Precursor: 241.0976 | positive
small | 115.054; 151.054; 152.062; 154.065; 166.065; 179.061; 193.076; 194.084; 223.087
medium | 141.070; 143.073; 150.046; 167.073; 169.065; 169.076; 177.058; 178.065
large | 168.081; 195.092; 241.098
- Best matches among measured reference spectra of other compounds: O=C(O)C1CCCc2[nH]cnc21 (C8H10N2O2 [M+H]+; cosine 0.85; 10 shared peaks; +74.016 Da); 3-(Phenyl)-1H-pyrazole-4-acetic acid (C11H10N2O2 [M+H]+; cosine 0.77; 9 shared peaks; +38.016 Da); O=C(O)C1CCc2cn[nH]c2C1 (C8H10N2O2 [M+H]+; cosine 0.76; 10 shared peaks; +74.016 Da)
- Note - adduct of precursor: [M+H]+
- Neutral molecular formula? C14H12N2O2
- Which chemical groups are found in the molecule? carboxylic acid; aniline nitrogen; benzene ring; pyridine
- Canonical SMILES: Nc1ccc(C=Cc2cccc(C(=O)O)n2)cc1
- Instrument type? Orbitrap ID-X, MSn scans merged into one pseudo-MS2
- Collision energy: stepped or merged NCE 20/30/40/60
